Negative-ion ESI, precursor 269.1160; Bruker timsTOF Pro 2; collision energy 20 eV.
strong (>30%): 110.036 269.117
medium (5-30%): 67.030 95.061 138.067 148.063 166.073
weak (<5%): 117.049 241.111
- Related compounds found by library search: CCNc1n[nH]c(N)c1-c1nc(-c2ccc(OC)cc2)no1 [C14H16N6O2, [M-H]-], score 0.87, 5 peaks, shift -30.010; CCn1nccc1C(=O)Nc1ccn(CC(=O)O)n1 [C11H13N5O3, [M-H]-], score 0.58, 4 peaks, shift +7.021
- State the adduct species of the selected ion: [M-H]-
- State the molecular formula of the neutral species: C13H14N6O
- Identify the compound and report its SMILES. CCNc1n[nH]c(N)c1-c1nc(-c2ccccc2)no1
